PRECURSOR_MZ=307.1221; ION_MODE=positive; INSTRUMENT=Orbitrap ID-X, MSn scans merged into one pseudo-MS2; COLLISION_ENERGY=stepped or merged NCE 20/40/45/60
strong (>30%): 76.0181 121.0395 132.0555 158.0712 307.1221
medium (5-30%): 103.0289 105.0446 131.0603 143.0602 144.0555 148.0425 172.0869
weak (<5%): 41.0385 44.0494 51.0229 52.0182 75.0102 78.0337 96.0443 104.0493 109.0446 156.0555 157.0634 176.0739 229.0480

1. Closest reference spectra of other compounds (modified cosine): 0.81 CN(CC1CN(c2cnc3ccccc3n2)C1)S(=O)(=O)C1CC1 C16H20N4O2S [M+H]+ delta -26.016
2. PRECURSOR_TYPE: [M+H]+
3. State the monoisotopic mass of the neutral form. 306.1150
4. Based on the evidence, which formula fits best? C14H18N4O2S
5. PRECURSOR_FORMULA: C14H19N4O2S+
6. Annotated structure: C1CC1S(=O)(=O)N(C)CC1CN(c2cccc(C#N)n2)C1
